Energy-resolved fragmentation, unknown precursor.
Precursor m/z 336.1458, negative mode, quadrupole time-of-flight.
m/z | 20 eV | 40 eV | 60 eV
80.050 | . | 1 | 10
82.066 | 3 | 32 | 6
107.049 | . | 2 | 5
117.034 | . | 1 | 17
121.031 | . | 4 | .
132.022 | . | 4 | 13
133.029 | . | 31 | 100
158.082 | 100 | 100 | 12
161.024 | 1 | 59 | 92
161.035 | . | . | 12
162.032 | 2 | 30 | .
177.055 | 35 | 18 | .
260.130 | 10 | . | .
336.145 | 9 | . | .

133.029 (C8H5O2-) becomes the base peak at high energy, while 158.082 (C7H12NO3-) holds that role at low energy.
{"adduct": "[M-H]-", "formula": "C17H23NO6", "smiles": "COCC1(C(=O)O)CCCN1C(=O)Cc1c(OC)cccc1OC"}
